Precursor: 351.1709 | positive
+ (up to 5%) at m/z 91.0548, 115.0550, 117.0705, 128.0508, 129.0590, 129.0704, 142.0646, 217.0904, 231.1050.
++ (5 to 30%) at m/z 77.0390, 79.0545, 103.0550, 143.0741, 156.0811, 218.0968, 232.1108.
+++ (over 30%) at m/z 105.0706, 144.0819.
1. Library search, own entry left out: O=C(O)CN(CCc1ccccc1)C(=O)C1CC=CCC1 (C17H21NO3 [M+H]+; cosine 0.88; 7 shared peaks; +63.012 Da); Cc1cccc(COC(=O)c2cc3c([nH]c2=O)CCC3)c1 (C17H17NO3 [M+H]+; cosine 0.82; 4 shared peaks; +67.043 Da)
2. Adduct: [M+H]+
3. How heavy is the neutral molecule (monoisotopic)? 350.1630
4. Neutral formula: C21H22N2O3
5. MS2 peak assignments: 144.0819 C10H10N+; 105.0706 C8H9+; 77.0390 C6H5+
6. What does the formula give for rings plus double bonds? 12
7. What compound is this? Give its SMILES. Cc1ccccc1CN(CC(=O)O)C(=O)Cc1c[nH]c2cccc(C)c12
8. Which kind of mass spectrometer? Bruker timsTOF Pro 2
9. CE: 60 eV
10. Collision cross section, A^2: 183.5
